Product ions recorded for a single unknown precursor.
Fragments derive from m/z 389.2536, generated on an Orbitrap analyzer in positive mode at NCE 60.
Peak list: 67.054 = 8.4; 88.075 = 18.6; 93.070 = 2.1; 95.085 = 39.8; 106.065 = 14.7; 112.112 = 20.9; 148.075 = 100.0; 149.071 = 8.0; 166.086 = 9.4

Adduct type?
[M+H]+
What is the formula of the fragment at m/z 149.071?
C8H9N2O+
Based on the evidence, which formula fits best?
C21H32N4O3
Rings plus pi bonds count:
8
Present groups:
amide; tertiary amine; urea; benzene ring; morpholine
Connectivity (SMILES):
C1CCC(CNC(=O)NCc2cccc(NC(C)=O)c2)(N2CCOCC2)CC1
Library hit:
N-(3-{[({[1-(morpholin-4-yl)cyclohexyl]methyl}carbamoyl)amino]methyl}phenyl)acetamide
